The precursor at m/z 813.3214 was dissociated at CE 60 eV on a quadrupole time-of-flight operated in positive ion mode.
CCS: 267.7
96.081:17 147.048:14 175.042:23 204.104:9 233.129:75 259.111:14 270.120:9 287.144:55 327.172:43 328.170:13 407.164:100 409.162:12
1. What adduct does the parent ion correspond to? [2M+H]+
2. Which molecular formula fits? C20H26N2O5S
3. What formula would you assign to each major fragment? 327.172 C19H23N2O3+; 259.111 C11H19N2O3S+; 233.129 C13H17N2O2+; 204.104 C9H18NO2S+; 175.042 C7H11O3S+; 147.048 C6H11O2S+; 96.081 C6H10N+
4. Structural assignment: CS(=O)(=O)CC1(CC(=O)N2CCC3(CC2)CNC(=O)c2ccccc2O3)CC1
